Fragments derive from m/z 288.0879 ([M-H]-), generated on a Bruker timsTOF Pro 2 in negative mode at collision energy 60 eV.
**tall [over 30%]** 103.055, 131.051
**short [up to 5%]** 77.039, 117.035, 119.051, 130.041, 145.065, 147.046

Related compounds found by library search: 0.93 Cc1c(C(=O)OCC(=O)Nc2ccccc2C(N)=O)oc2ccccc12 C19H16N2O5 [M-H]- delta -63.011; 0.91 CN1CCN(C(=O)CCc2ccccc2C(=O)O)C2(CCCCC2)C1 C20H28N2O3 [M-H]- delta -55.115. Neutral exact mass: 289.0950. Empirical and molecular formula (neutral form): C15H15NO5. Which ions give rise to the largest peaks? 147.046 C9H7O2-, 131.051 C9H7O-, 130.041 C9H6O-, 117.035 C8H5O-, 103.055 C8H7-. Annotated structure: Cc1c(C(=O)N2CCOCC2C(=O)O)oc2ccccc12. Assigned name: 4-(3-methyl-1-benzofuran-2-carbonyl)morpholine-3-carboxylic acid.
